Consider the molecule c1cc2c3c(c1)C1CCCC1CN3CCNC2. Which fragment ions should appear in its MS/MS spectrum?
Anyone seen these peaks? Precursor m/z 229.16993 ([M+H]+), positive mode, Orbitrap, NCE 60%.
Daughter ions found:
Intense [30-100%]:
144.08105 [C10H10N+]; 158.09679 [C11H12N+]; 186.12827 [C13H16N+]; 187.13605 [C13H17N+]
Moderate [5-30%]:
44.04962 [C2H6N+]; 120.08101 [C8H10N+]; 132.08101 [C9H10N+]; 145.08888 [C10H11N+]; 157.08893 [C11H11N+]; 171.10471 [C12H13N+]; 172.11257 [C12H14N+]; 200.14392 [C14H18N+]
